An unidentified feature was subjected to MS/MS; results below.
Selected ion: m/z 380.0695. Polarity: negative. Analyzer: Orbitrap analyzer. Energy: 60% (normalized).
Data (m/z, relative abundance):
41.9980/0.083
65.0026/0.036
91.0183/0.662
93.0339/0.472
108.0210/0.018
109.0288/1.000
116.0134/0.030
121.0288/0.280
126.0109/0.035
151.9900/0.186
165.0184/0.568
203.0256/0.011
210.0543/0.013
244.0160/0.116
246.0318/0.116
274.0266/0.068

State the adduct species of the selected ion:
[M-H]-
Monoisotopic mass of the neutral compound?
381.0768
Which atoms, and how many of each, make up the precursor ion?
C21H15ClNO4-
Propose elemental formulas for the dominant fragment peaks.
274.0266 C14H9ClNO3-; 246.0318 C13H9ClNO2-; 244.0160 C13H7ClNO2-; 109.0288 C6H5O2-; 93.0339 C6H5O-; 91.0183 C6H3O-; 41.9980 CNO-
Interpret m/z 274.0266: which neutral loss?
C7H6O
Molecular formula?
C21H16ClNO4
Structural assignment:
O=C(Nc1ccc(Cl)cc1C(O)c1ccccc1)c1ccc2c(c1)OCO2
